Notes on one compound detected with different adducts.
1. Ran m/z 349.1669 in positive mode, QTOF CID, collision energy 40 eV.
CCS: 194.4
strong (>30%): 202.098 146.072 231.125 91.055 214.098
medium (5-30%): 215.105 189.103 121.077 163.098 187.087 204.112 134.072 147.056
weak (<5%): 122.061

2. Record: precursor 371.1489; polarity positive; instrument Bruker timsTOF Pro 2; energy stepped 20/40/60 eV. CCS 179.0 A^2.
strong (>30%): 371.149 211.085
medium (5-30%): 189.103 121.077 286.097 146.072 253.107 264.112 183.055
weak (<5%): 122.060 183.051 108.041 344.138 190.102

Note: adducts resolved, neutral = 348.1596 from 349.1669 as [M+H]+, 348.1597 from 371.1489 as [M+Na]+.
{"formula": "C20H20N4O2", "fragments": "from the [M+H]+ precursor, 231.125 C12H15N4O+; 189.103 C11H13N2O+; 146.072 C8H8N3+; 121.077 C7H9N2+; 91.055 C7H7+", "smiles": "O=C(Nc1ccc(NCc2noc(Cc3ccccc3)n2)cc1)C1CC1"}
